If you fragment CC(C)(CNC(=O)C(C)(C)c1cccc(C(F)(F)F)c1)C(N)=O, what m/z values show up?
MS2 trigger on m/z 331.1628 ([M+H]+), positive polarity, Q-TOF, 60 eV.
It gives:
109.0457=8 | 159.0426=100 | 187.0733=10 <C10H10F3+>
